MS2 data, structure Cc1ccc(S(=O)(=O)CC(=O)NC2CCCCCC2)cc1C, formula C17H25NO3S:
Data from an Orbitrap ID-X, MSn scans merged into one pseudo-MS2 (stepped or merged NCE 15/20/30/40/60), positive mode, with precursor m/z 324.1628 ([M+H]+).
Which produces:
228.069 100 C10H14NO3S+
105.070 47 C8H9+
123.080 40 C8H11O+
169.032 34 C8H9O2S+
55.054 25 C4H7+
79.054 24 C6H7+
103.054 14 C8H7+
324.164 10 C17H26NO3S+
95.049 9 C6H7O+
51.023 6 C4H3+
211.042 5 C10H11O3S+
97.101 4 C7H13+
77.039 4 C6H5+
108.057 3 C7H8O+
107.049 3 C7H7O+
104.964 2 C2HO3S+
